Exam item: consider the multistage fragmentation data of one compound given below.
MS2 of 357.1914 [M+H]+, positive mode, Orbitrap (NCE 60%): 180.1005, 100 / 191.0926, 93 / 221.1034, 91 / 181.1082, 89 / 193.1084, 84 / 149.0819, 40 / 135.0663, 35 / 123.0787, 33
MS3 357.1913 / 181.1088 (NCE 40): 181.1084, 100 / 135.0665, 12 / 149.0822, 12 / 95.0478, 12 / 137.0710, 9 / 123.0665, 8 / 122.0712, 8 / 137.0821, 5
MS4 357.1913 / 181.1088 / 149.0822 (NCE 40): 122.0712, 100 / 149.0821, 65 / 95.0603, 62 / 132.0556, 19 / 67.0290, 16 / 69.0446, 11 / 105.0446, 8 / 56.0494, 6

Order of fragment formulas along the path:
C19H25N4O3+, minus C11H12O2 gives C8H13N4O+, minus CH4O gives C7H9N4+
Anyone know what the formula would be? C19H24N4O3
Molecular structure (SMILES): c1cc(OCC(=O)Nc2cc(N3CCOCC3)ncn2)ccc1C(C)C
